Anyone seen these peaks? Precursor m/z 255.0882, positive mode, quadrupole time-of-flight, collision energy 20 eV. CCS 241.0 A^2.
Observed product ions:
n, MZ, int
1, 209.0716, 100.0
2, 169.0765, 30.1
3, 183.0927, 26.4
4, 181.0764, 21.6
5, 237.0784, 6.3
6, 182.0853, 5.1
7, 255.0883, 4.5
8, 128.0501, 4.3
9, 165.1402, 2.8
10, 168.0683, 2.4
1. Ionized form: [M+H]+
2. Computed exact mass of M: 254.0804
3. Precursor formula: C13H11N4O2+
4. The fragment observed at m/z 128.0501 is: C9H6N+
5. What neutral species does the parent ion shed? H2O (water) to 237.0784
6. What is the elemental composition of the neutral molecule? C13H10N4O2
7. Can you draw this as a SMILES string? Cc1c(C(=O)O)nnn1-c1cccc2ncccc12
